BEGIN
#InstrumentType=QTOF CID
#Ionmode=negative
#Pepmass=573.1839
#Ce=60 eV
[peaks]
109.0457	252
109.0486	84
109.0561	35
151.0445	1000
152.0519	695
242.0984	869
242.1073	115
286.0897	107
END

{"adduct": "[2M-H]-", "formula": "C16H14FNO3", "precursor_ion": "C32H27F2N2O6-", "smiles": "Cc1ccc(C(=O)NCc2cccc(C(=O)O)c2)cc1F"}
